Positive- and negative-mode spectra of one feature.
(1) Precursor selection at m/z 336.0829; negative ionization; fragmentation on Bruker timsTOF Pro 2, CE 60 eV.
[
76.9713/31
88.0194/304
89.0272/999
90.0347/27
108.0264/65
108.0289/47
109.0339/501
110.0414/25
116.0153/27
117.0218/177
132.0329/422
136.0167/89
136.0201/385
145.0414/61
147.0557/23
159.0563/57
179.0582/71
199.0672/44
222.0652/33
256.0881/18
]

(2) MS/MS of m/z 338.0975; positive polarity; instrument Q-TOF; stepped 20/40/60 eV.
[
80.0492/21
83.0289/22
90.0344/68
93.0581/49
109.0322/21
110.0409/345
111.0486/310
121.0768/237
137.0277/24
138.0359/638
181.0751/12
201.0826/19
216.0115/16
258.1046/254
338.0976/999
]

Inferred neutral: 337.0902 from 336.0829 as [M-H]-; 337.0902 from 338.0975 as [M+H]+
Question: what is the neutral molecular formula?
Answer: C15H16FN3O3S
Question: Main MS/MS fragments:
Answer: from the [M+H]+ precursor, 258.1046 C14H13FN3O+; 138.0359 C7H5FNO+; 110.0409 C6H5FN+; 90.0344 C6H4N+
Question: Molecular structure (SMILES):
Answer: CN(Cc1ccncc1)C(=O)c1ccc(F)c(NS(C)(=O)=O)c1
